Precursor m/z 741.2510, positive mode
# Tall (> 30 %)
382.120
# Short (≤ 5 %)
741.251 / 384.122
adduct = [2M+Na]+
formula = C18H21N3O3S
instrument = Bruker timsTOF Pro 2
collision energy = stepped 20/40/60 eV
ccs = 257.5
